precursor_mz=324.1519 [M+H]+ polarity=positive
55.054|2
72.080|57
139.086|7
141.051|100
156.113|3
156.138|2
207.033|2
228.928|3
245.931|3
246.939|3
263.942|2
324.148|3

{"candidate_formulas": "C16H19F2N3O2 (+0.3 ppm), C21H22ClN (+1.7 ppm), C12H26N3O3PS (+4.3 ppm); 20 CHNOPSFCl formulas within 5 ppm", "formula": "C16H19F2N3O2", "smiles": "Cc1noc(C(NC(=O)C(C)c2c(F)cccc2F)C(C)C)n1", "instrument": "Orbitrap ID-X", "collision_energy": "NCE 30"}
